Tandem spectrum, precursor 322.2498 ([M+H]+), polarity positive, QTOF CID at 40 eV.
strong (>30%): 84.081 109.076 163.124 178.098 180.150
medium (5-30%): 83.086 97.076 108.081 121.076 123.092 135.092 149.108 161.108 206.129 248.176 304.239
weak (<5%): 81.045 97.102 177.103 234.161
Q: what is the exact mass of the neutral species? 321.2416
Composition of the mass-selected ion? C18H32N3O2+
Write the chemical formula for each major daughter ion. 180.150 C10H18N3+; 178.098 C9H12N3O+; 84.081 C5H10N+
State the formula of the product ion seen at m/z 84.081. C5H10N+
Neutral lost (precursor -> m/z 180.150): C8H14O2
Identify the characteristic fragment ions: 84.081 = tetrahydropyridinium (piperidine type)
So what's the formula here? C18H31N3O2
RDB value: 5
Functional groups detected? amide, alcohol, piperidine, pyrazole
Top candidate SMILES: c1c(C2CCN(C(=O)CC(O)CC(C)(C)C)CC2)cnn1CC
